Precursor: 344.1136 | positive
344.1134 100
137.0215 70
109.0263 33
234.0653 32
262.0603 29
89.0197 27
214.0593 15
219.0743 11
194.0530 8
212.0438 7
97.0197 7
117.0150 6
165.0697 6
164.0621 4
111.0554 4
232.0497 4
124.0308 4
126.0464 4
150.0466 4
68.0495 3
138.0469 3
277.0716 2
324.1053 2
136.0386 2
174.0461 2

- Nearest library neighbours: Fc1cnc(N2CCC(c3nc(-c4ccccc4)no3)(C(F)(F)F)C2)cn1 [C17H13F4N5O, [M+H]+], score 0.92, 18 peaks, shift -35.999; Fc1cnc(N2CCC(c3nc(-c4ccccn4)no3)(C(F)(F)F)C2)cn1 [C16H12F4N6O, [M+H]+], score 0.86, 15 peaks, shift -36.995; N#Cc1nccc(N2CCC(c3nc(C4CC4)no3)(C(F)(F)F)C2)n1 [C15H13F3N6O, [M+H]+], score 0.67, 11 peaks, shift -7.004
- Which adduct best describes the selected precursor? [M+H]+
- Formula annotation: C14H13F4N5O
- Inferred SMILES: Fc1cnc(N2CCC(c3nc(C4CC4)no3)(C(F)(F)F)C2)cn1
- Instrument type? Bruker timsTOF Pro 2
- Which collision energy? stepped 20/40/60 eV
- CCS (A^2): 172.2
